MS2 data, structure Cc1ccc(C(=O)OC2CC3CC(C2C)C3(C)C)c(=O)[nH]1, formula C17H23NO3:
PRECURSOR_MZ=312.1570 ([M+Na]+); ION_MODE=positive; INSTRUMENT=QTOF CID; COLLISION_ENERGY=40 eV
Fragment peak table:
above 30% of base peak:
81.0699 158.0218 176.0333
5-30%:
81.0662
below 5%:
67.0539 79.0564 95.0823 95.0852 135.0459 151.0629 177.0522
CCS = 185.5
